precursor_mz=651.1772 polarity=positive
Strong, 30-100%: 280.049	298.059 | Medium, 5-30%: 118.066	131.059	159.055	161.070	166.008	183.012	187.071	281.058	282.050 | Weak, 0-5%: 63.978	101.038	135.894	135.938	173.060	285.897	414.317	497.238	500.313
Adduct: [2M+H]+
Formula: C12H15N5O4S
What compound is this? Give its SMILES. CCOC(=O)c1cc(S(=O)(=O)Nc2nnn(C)n2)ccc1C
MS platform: Bruker timsTOF Pro 2
CE: 60 eV
Collision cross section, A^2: 232.6
